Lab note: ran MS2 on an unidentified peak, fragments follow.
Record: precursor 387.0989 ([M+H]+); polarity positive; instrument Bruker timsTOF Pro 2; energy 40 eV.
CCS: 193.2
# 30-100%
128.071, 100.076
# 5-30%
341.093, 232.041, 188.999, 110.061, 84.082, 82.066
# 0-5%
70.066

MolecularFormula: C16H20Cl2N4O3. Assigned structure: O=C(O)C1CCCN1CC(=O)N1CCN(c2ncc(Cl)cc2Cl)CC1.
